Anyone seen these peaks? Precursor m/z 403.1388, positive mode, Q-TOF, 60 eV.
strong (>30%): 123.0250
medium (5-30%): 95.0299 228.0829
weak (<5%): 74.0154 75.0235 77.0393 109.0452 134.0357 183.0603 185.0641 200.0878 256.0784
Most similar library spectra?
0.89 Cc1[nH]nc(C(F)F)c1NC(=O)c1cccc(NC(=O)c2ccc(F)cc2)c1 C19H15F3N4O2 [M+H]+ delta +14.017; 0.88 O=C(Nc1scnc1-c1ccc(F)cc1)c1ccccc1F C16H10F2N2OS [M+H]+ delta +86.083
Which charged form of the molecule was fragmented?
[M+H]+
Molecular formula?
C20H17F3N4O2
Fragmentation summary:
256.0784 C15H11FNO2+
SMILES:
Cc1ccc(C(=O)Nc2c(C(F)F)n[nH]c2C)cc1NC(=O)c1ccccc1F
